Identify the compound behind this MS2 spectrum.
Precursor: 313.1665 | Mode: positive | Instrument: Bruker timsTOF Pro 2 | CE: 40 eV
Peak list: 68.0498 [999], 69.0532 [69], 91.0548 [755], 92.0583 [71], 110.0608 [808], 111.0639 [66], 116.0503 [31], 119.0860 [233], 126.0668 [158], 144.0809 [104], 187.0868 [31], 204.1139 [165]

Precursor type [M+H]+; M(neutral) = 313.1665 - 1.0073 = 312.1592 Da.
Searched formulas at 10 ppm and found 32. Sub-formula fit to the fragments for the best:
C14H21FN4O3 -1.7 ppm, 95%
C17H20N4O2 +1.9 ppm, 96%
C15H25N2O3P -3.4 ppm, 95%
C10H17FN10O +6.9 ppm, 96%
Fragment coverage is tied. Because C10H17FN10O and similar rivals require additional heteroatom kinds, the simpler C17H20N4O2 is chosen (+1.9 ppm; RDBE 10).
Taking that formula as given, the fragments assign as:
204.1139 C11H14N3O+, loss of C6H7NO
187.0868 C11H11N2O+, loss of C6H10N2O
126.0668 C5H8N3O+, loss of C12H13NO
119.0860 C9H11+, loss of C8H10N4O2
110.0608 C6H8NO+, loss of C11H13N3O
91.0548 C7H7+, loss of C10H14N4O2; benzyl/tropylium
68.0498 C4H6N+, loss of C13H15N3O2
Fragment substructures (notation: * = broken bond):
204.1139 *Nc1nnc(C(CC)c2ccccc2)o1
187.0868 *c1nnc(C(CC)c2ccccc2)o1
126.0668 *Nc1nnc(C(*)CC)o1
119.0860 *C(CC)c1ccccc1
Match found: C17H20N4O2 / CCC(c1ccccc1)c1nnc(NCc2c(C)noc2C)o1
